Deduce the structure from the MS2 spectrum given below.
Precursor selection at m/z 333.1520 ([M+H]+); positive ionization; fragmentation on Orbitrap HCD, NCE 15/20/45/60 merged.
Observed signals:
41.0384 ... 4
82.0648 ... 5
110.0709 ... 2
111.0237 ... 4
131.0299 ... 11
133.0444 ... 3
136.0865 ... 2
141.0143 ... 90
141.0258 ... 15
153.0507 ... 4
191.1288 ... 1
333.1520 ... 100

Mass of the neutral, [M+H]+ basis: 333.1520 - 1.0073 = 332.1447 Da
28 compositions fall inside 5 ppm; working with C17H18F2N4O (-0.4 ppm; RDBE 10).
The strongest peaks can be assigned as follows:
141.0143 C7H3F2O+, loss of C10H16N4
82.0648 C5H8N+, loss of C12H11F2N3O
41.0384 C3H5+, loss of C14H14F2N4O
Structure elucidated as O=C(c1cc(F)cc(F)c1)N1CCC(c2nncn2C2CC2)CC1; its formula is C17H18F2N4O.
